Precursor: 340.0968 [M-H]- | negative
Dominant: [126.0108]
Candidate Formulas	C17H15F4NO2 (+0.5 ppm), C17H16ClN5O (-0.8 ppm), C20H17F2NS (-2.6 ppm), C20H14F3NO (+3.9 ppm), C13H22F2NO3PS (+4.3 ppm); 36 CHNOPSFCl formulas within 5 ppm
Formula	C17H16ClN5O
Smiles	c1(-c2cc(CNC(=O)Nc3ccccc3Cl)n(C)n2)ccccn1
Instrument	Orbitrap ID-X
Collision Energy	30% (normalized)
